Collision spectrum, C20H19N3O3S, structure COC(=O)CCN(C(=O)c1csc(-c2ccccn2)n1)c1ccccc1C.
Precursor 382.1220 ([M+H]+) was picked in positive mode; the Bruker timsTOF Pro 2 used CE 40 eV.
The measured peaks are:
strong (>30%): 189.0125
medium (5-30%): 161.0175 191.0090
weak (<5%): 278.0744
